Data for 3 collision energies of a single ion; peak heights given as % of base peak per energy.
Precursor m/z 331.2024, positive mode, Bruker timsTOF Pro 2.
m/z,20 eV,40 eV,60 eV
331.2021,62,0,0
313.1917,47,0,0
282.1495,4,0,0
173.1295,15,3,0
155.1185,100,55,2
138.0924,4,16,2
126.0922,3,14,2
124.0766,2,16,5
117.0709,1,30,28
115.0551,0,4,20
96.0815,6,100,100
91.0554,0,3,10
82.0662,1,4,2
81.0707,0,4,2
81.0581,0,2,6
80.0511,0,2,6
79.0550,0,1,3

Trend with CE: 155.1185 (C8H15N2O+) dominant early, 96.0815 (C6H10N+) dominant late.
Adduct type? [M+H]+
Empirical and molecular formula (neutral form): C19H26N2O3
SMILES: CNC(=O)CC1(O)CCCN(C(=O)CCC=Cc2ccccc2)C1
